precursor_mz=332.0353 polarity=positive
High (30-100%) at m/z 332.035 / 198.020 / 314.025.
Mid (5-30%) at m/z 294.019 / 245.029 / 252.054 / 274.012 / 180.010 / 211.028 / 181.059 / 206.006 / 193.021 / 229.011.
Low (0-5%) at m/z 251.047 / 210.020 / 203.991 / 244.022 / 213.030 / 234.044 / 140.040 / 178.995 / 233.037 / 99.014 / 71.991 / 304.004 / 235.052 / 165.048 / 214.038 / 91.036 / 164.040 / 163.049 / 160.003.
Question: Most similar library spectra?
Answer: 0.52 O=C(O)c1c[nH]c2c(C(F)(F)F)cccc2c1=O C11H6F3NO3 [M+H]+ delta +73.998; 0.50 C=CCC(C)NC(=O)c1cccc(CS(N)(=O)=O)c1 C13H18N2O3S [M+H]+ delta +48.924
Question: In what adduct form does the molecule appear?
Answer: [M+H]+
Question: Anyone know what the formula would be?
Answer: C9H12F3N3O3S2
Question: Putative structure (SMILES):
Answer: Cc1nc(N2CCC(O)(C(F)(F)F)C2)sc1S(N)(=O)=O
Question: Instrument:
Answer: Bruker timsTOF Pro 2
Question: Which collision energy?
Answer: 40 eV
Question: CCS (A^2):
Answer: 168.1
